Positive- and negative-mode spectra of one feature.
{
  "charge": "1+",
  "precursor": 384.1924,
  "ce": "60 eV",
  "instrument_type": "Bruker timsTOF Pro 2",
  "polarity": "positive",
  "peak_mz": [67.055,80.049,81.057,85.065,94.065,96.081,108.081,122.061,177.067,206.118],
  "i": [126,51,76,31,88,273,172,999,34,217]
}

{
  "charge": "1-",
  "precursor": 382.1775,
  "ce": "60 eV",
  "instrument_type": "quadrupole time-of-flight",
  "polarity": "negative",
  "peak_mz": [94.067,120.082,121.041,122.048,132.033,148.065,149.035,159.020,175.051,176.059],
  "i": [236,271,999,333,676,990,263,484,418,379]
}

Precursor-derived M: 383.1851 from 384.1924 as [M+H]+; 383.1848 from 382.1775 as [M-H]-.
1. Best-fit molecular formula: C21H25N3O4
2. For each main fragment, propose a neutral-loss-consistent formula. from the [M+H]+ precursor, 206.118 C12H16NO2+; 122.061 C7H8NO+; 108.081 C7H10N+; 96.081 C6H10N+; 67.055 C5H7+
3. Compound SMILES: Cc1cc(C(=O)Nc2ccc3c(c2)NC(=O)C(C)O3)c(C)n1C1CCOCC1
